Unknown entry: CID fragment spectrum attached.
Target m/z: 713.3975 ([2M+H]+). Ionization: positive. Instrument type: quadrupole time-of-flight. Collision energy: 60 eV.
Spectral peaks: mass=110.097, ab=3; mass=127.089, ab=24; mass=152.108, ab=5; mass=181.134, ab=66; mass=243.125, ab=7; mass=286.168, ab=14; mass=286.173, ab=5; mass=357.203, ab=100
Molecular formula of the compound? C18H24N6O2. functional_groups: amide, lactam, tertiary amine, pyridine, piperidine, imidazole. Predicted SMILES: CN1CCC(N2CCC(NC(=O)c3ccnc4c3ncn4C)CC2)C1=O.
